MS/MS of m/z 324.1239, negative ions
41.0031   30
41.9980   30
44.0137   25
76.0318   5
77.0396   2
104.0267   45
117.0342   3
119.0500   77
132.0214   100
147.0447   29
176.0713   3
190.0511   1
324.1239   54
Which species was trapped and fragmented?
[M-H]-
Formula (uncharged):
C19H19NO4
Assign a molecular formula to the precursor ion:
C19H18NO4-
Connectivity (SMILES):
COc1cccc2cc(C(=O)NCCC(O)c3ccccc3)oc12
Instrument:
Orbitrap ID-X, MSn scans merged into one pseudo-MS2
CE:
stepped or merged NCE 20/30/40/60
